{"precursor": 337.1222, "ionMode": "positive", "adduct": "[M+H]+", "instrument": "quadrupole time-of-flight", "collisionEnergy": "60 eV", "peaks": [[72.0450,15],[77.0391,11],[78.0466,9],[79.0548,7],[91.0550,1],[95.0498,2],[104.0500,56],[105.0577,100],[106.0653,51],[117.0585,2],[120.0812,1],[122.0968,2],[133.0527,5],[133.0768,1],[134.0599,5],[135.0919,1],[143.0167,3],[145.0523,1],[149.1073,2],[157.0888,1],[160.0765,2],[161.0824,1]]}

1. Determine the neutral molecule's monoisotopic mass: 336.1144
2. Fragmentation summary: 106.0653 C7H8N+; 105.0577 C7H7N+; 104.0500 C7H6N+; 77.0391 C6H5+; 72.0450 C3H6NO+
3. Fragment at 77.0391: C6H5+
4. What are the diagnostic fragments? 77.0391 = phenyl
5. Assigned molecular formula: C16H20N2O4S
6. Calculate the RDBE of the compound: 8
7. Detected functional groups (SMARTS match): amide, aniline nitrogen, sulfonamide, benzene ring, furan
8. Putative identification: 3-(2,5-dimethylfuran-3-sulfonamido)-N,N,4-trimethylbenzamide
9. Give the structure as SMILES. Cc1cc(S(=O)(=O)Nc2cc(C(=O)N(C)C)ccc2C)c(C)o1
